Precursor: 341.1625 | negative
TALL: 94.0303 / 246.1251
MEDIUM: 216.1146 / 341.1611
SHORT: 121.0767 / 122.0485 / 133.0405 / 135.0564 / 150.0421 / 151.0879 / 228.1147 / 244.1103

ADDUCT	[M-H]-
NEUTRAL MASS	342.1692
FORMULA	C18H22N4O3
FRAGMENTS	246.1251 C13H16N3O2-; 228.1147 C13H14N3O-; 216.1146 C12H14N3O-; 133.0405 C7H5N2O-; 94.0303 C5H4NO-
SMILES	O=C(c1c[nH]nc1C1CCOCC1)N1CCC(Oc2ccccn2)C1
INSTRUMENT	Bruker timsTOF Pro 2
COLLISION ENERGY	40 eV
CCS	191.2
